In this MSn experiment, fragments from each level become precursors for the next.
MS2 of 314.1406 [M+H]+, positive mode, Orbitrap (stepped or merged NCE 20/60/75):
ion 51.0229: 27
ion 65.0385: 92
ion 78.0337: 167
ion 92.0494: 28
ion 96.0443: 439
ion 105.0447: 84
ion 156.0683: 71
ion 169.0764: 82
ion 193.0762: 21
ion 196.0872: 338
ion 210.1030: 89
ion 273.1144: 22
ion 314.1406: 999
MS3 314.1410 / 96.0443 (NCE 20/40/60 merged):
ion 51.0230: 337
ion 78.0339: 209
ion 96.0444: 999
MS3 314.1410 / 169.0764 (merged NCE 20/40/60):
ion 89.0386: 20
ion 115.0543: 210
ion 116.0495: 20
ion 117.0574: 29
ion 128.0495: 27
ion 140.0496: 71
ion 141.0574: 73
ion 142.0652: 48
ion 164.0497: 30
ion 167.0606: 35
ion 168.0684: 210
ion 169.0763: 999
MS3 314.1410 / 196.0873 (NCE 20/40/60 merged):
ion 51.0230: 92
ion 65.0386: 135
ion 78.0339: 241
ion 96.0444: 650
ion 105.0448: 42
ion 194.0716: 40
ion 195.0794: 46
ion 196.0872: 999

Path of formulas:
C19H16N5+, minus C7H6N2 gives C12H10N3+
1. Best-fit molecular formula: C19H15N5
2. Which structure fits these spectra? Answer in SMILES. c1ccc(-c2nc3c(c(-n4ccc5cnccc54)n2)CCC3)nc1
